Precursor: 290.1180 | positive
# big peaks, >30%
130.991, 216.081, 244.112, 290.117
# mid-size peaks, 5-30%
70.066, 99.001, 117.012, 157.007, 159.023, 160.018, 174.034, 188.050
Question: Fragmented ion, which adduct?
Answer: [M+H]+
Question: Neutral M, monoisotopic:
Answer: 289.1096
Question: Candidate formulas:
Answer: C11H17ClFN5O (+0.5 ppm), C12H15N7S (-0.8 ppm), C11H19N3O4S (+3.8 ppm), C12H20FN3S2 (+8.5 ppm); 31 CHNOPSFCl formulas within 10 ppm
Question: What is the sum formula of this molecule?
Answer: C11H19N3O4S
Question: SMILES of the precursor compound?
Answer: CCn1nccc1S(=O)(=O)NC(CC(C)C)C(=O)O
Question: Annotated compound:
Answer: 2-(1-ethyl-1H-pyrazole-5-sulfonamido)-4-methylpentanoic acid
Question: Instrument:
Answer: Bruker timsTOF Pro 2
Question: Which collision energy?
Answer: stepped 20/40/60 eV
Question: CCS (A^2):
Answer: 164.6
